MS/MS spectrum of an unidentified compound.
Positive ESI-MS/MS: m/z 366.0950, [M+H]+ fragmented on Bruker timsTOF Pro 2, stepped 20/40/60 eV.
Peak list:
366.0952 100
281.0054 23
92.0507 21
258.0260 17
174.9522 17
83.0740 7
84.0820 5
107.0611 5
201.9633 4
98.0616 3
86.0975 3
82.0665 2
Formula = C16H19N3O3S2
Smiles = O=C(NCc1cccnc1)c1sccc1S(=O)(=O)N1CCCCC1
Name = 3-(piperidine-1-sulfonyl)-N-[(pyridin-3-yl)methyl]thiophene-2-carboxamide
